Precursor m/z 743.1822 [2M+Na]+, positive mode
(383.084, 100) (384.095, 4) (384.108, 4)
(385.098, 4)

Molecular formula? C17H16N2O7
Which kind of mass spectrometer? Bruker timsTOF Pro 2
Collision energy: 40 eV
CCS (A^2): 268.3
